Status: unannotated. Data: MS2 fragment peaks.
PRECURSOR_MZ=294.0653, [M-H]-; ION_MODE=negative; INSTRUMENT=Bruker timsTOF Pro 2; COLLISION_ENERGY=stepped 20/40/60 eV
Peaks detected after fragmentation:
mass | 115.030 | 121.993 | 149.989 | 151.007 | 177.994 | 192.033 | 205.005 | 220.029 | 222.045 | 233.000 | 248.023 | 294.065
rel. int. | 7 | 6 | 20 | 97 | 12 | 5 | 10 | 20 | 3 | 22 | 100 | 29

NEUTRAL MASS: 295.0724
FRAGMENTS: 248.023 C11H7ClN3O2-, 220.029 C10H7ClN3O-, 151.007 C7H4ClN2-
FORMULA: C13H14ClN3O3
SMILES: c1(C(=O)N(C)CC(=O)OCC)n[nH]c2ccc(Cl)cc12
NAME: ethyl 2-[1-(5-chloro-1H-indazol-3-yl)-N-methylformamido]acetate
